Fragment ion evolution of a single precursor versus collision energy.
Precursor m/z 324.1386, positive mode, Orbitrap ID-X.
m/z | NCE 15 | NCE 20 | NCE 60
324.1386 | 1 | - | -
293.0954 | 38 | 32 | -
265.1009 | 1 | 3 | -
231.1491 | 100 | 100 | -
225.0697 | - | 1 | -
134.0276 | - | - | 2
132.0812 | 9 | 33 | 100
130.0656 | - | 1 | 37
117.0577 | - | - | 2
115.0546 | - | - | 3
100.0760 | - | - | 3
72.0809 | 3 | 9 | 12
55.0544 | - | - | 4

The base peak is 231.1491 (C14H19N2O+) when the collision energy is low and 132.0812 (C9H10N+) when it is high.
{"adduct": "[M+H]+", "formula": "C15H21N3O3S", "smiles": "CNS(=O)(=O)N1Cc2ccccc2CC1C(=O)N1CCCC1", "name": "N-methyl-3-(pyrrolidine-1-carbonyl)-1,2,3,4-tetrahydroisoquinoline-2-sulfonamide"}
